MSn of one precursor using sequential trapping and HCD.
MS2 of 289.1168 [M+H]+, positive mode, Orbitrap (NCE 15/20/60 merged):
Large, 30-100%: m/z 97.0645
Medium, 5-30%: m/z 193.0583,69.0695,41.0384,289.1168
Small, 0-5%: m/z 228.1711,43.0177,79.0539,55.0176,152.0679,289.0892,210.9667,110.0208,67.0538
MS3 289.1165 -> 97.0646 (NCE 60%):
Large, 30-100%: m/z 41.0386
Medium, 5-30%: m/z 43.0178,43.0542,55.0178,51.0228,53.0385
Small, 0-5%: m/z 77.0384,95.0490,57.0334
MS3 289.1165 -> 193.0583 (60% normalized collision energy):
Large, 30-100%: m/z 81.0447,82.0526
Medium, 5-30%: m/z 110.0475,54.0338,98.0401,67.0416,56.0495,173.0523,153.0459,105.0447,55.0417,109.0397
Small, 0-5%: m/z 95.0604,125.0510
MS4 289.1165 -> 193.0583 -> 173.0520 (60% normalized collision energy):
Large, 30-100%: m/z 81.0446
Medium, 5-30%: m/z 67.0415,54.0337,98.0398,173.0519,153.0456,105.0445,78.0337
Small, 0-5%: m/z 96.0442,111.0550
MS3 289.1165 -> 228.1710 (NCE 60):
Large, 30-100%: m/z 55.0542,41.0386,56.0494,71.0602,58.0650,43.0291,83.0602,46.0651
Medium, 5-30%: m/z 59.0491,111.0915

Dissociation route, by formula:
C13H16F3N2O2+ -(C7H7F3N2O)-> C6H9O+
C13H16F3N2O2+ -(C6H8O)-> C7H8F3N2O+ -(FH)-> C7H7F2N2O+
1. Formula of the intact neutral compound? C13H15F3N2O2
2. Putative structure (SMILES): CC1(C)CC1C(=O)Nc1cccn(CC(F)(F)F)c1=O
